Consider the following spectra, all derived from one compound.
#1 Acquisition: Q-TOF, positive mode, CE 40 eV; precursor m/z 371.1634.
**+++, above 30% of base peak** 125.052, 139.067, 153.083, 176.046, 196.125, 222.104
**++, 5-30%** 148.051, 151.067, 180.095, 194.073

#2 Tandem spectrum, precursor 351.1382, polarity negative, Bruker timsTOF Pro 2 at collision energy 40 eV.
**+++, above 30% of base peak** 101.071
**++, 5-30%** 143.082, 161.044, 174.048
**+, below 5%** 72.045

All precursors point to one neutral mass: 370.1561 from 371.1634 as [M+H]+; 370.1560 from 351.1382 as [M-H-H2O]-.
Top-ranked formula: C18H19FN6O2. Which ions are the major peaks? from the [M-H-H2O]- precursor, 174.048 C9H5FN3-; 101.071 C4H9N2O-. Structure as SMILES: COc1ncc(NC(=O)N2CCCN(c3ncccc3F)CC2)cc1C#N. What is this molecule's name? N-(5-cyano-6-methoxypyridin-3-yl)-4-(3-fluoropyridin-2-yl)-1,4-diazepane-1-carboxamide.
